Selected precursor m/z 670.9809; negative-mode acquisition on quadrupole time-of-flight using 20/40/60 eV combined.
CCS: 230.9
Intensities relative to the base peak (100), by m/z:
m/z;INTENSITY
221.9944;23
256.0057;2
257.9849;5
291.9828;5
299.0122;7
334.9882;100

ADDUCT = [2M-H]-
NEUTRAL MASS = 335.9947
FORMULA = C12H8ClF3N2O2S
RDBE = 8
